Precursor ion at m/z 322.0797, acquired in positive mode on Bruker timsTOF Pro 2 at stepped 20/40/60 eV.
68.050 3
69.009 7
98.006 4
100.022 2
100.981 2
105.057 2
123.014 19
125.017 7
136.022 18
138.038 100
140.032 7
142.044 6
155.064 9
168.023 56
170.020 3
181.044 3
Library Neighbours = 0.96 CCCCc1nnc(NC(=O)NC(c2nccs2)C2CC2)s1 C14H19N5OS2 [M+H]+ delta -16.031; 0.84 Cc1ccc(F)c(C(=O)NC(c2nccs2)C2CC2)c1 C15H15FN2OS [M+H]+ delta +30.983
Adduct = [M+H]+
Neutral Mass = 321.0718
Candidate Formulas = C13H15N5OS2 (+1.9 ppm), C8H10F3N9S (-2.4 ppm), C9H16Cl2F3N5 (-3.3 ppm), C9H15N5O6S (-5.9 ppm), C17H17ClFNS (-9.4 ppm); 73 CHNOPSFCl formulas within 10 ppm
Formula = C13H15N5OS2
Precursor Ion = C13H16N5OS2+
Smiles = O=C(Nc1nnc(C2CC2)s1)NC(c1nccs1)C1CC1
Name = 3-[cyclopropyl(1,3-thiazol-2-yl)methyl]-1-(5-cyclopropyl-1,3,4-thiadiazol-2-yl)urea
